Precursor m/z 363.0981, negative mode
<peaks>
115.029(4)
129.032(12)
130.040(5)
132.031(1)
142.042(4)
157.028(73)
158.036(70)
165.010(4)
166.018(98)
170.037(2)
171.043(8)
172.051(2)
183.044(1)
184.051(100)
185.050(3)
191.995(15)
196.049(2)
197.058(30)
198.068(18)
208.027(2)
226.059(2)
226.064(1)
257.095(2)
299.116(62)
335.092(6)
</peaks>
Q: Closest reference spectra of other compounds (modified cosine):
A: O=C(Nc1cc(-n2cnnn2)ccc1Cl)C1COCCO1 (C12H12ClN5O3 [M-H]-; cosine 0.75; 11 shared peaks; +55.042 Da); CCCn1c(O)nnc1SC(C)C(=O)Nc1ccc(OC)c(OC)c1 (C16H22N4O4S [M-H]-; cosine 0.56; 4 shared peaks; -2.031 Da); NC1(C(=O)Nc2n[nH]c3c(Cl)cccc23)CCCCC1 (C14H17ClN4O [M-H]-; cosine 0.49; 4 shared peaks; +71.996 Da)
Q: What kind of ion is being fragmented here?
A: [M-H]-
Q: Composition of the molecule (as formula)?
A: C15H17ClN6O3
Q: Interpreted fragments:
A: 198.068 C10H13ClNO-, 130.040 C7H4N3-
Q: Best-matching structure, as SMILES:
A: CN(C)C(=O)C1CCC(C(=O)Nc2cc(-n3cnnn3)ccc2Cl)O1
Q: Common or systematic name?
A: (2R,5S)-N5-[2-chloro-5-(1H-1,2,3,4-tetrazol-1-yl)phenyl]-N2,N2-dimethyloxolane-2,5-dicarboxamide
Q: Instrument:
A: Bruker timsTOF Pro 2
Q: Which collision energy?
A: 40 eV
Q: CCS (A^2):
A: 184.1
